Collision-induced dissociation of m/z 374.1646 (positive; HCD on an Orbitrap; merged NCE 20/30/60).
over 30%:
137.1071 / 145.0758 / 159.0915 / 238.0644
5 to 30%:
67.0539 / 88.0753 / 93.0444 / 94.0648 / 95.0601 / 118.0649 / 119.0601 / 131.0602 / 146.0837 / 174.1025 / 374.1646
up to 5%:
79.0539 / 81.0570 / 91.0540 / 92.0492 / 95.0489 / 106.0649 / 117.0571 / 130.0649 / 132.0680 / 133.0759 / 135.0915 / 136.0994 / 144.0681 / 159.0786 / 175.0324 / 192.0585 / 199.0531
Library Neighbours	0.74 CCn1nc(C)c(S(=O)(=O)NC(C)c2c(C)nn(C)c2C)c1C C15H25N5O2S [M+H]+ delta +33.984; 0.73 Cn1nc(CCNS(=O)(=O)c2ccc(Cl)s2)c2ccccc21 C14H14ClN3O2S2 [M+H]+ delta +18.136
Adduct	[M+H]+
Candidate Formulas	C18H23N5O2S (+0.2 ppm), C16H17F2N9 (-0.5 ppm), C18H20F5N3 (-1.1 ppm), C16H25FN3O4P (+1.7 ppm), C13H24ClN9S (+2.5 ppm); 35 CHNOPSFCl formulas within 5 ppm
Formula	C18H23N5O2S
Fragments	238.0644 C10H12N3O2S+, 159.0915 C10H11N2+, 145.0758 C9H9N2+, 137.1071 C8H13N2+, 93.0444 C5H5N2+
Smiles	Cn1nc2c(c1S(=O)(=O)NCCc1nn(C)c3ccccc13)CCCC2
